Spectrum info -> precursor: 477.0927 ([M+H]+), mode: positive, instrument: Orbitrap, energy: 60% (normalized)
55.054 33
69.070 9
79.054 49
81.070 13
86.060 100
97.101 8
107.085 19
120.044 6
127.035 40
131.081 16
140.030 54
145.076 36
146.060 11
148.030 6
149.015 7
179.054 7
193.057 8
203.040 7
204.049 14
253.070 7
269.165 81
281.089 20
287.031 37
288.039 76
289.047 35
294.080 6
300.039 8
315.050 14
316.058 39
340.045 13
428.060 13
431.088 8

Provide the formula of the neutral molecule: C25H15ClF2N4O2
State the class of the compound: Organoheterocyclic compounds / Benzazepines
Proposed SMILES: O=C(O)c1ccc(Nc2ncc3c(n2)-c2ccc(Cl)cc2C(c2c(F)cccc2F)=NC3)cc1
